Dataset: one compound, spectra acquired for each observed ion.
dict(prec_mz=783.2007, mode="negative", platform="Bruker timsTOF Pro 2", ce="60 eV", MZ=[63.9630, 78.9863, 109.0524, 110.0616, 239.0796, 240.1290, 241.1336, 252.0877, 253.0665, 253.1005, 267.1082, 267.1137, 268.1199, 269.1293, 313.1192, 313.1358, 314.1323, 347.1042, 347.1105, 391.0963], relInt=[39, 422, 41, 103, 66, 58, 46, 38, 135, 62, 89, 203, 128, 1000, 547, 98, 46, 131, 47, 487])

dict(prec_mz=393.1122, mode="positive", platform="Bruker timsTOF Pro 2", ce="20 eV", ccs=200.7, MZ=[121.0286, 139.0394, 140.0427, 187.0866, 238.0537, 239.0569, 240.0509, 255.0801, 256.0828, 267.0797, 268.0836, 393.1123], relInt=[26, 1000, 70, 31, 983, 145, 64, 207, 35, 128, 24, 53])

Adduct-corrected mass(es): 392.1040 from 783.2007 as [2M-H]-; 392.1049 from 393.1122 as [M+H]+.
Q: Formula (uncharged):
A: C18H20N2O6S
Q: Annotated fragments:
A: from the [M+H]+ precursor, 267.0797 C12H15N2O3S+, 255.0801 C11H15N2O3S+, 238.0537 C11H12NO3S+, 187.0866 C11H11N2O+, 139.0394 C7H7O3+
Q: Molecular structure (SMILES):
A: Cc1oc(CNC(=O)c2ccc3c(c2)CC(C)N3S(C)(=O)=O)cc1C(=O)O
